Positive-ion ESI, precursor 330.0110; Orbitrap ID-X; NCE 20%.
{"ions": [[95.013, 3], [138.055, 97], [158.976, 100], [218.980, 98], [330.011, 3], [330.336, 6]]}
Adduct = [M+H]+
Formula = C14H13Cl2NO2S
Name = N-{2-[(2,6-dichlorobenzyl)sulfanyl]ethyl}-2-furamide
Smiles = O=C(NCCSCc1c(Cl)cccc1Cl)c1ccco1
